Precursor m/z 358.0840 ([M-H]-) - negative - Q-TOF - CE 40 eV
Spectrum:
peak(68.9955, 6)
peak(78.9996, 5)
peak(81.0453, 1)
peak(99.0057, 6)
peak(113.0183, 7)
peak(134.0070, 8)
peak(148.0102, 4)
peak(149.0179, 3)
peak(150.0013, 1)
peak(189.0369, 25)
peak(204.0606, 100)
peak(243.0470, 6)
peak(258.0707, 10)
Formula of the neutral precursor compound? C15H16F3N3O2S
Identify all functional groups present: amide, benzene ring, imidazole, trifluoromethyl
SMILES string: CC(OCC(F)(F)F)C(=O)Nc1ccccc1Sc1nccn1C
